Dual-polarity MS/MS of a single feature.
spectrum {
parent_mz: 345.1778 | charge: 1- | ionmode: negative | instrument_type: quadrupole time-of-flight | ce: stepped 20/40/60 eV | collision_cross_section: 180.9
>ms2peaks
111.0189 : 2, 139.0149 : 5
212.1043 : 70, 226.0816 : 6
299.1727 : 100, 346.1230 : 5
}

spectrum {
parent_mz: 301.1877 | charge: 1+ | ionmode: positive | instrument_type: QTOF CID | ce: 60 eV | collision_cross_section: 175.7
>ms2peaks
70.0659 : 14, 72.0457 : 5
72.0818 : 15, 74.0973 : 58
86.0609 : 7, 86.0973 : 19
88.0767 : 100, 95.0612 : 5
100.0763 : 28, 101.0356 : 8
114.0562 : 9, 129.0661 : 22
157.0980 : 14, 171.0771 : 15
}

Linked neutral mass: 300.1796 from 345.1778 as [M+HCOO]-, 300.1804 from 301.1877 as [M+H]+
Q: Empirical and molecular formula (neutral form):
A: C13H24N4O4
Q: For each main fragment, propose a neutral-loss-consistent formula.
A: from the [M+HCOO]- precursor, 299.1727 C13H23N4O4-; 226.0816 C9H12N3O4-; 212.1043 C9H14N3O3-; 139.0149 C5H3N2O3-
Q: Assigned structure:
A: CCN(CC)C(=O)CNC(=O)NCC(=O)N1CCOCC1
Q: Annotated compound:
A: N,N-diethyl-2-({[2-(morpholin-4-yl)-2-oxoethyl]carbamoyl}amino)acetamide
